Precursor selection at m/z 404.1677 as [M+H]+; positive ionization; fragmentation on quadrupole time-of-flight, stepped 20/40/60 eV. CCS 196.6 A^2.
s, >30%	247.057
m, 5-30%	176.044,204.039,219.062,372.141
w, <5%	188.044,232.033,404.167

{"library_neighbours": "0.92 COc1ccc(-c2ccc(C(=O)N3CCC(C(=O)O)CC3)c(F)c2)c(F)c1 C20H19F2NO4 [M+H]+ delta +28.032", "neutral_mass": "403.1595", "formula": "C22H23F2NO4", "precursor_ion": "C22H24F2NO4+", "fragments": "372.141 C21H20F2NO3+, 247.057 C14H9F2O2+, 204.039 C12H6F2O+", "smiles": "COC(=O)C(C)CN(C(=O)c1ccc(-c2ccc(OC)cc2F)cc1F)C1CC1"}
